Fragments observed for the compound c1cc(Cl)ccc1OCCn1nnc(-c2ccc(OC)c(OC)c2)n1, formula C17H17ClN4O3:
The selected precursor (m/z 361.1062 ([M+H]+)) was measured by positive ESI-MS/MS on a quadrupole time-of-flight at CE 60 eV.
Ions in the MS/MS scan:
75.023 16 C6H3+
77.039 8 C6H5+
91.054 100 C7H7+
99.000 9 C5H4Cl+
111.000 47 C6H4Cl+
120.057 16
122.036 7
123.045 11 C7H7O2+
138.068 19
148.040 8
164.071 12
